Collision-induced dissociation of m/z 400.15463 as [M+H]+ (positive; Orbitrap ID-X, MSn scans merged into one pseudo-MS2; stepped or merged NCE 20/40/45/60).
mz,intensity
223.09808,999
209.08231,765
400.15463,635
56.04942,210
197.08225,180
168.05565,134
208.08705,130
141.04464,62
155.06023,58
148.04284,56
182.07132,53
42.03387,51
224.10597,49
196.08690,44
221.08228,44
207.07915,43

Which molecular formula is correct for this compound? C18H21N7O2S
Which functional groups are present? sulfonamide; benzene ring; pyrimidine
Structure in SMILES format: CN(CC1CN(c2ncnc3c2nnn3-c2ccccc2)C1)S(=O)(=O)C1CC1
